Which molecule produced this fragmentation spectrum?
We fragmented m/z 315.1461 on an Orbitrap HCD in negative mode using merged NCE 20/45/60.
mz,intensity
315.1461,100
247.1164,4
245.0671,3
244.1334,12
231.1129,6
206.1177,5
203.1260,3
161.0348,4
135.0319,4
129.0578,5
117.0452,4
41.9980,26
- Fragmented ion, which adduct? [M-H]-
- Formula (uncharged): C16H20N4O3
- Name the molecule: pentyl 4-[(6-methyl-3-oxo-2,3-dihydro-1,2,4-triazin-5-yl)amino]benzoate
- Tentative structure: CCCCCOC(=O)c1ccc(Nc2nc(=O)[nH]nc2C)cc1
